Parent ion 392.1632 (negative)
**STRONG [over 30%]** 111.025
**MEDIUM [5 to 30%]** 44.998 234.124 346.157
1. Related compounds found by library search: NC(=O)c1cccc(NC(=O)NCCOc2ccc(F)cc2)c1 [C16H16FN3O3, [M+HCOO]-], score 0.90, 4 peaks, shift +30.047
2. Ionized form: [M+HCOO]-
3. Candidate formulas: C18H22FN3O3 (+1.4 ppm), C12H28Cl2FN5O (-1.4 ppm), C14H21N9S (+2.7 ppm), C21H21N3O2 (+4.7 ppm); 24 CHNOPSFCl formulas within 5 ppm
4. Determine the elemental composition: C18H22FN3O3
5. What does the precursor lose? CH2O2 (formic acid from the adduct) to 346.157
6. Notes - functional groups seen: amide; alcohol; benzene ring; imidazole; aryl fluoride
7. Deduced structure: O=C(CCOc1ccccc1F)NC1CC(Cn2ccnc2)CC1O
8. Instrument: Orbitrap ID-X
9. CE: NCE 20
